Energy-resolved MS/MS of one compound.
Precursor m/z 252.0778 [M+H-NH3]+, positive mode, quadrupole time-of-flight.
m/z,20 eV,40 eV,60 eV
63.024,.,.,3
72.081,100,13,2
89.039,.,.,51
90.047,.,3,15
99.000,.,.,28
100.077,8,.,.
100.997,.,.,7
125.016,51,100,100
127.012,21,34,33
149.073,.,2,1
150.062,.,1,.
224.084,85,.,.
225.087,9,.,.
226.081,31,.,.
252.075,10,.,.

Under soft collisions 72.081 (C4H10N+) leads; under hard collisions 125.016 (C7H6Cl+) leads.
Can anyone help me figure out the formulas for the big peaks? 224.084 C12H15ClNO+; 125.016 C7H6Cl+; 90.047 C7H6+; 89.039 C7H5+; 72.081 C4H10N+
Best-fit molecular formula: C13H17ClN2O2
Which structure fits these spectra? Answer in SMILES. CC(C)(CNC(=O)Cc1ccccc1Cl)C(N)=O
Name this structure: 3-[2-(2-chlorophenyl)acetamido]-2,2-dimethylpropanamide
